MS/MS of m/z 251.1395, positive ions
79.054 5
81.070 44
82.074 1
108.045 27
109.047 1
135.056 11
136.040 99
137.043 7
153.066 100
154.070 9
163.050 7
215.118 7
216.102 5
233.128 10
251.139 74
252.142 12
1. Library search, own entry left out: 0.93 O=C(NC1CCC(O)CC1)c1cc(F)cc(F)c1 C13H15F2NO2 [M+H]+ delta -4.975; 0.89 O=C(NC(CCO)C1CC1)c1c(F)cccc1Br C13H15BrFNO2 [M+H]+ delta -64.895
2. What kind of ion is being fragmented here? [M+H]+
3. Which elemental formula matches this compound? C13H18N2O3
4. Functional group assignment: amide; alcohol; pyridine
5. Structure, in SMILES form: Cc1cc(O)nc(C(=O)NC2CC(O)C2(C)C)c1
6. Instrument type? Bruker timsTOF Pro 2
7. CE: 20 eV
8. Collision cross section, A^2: 165.3
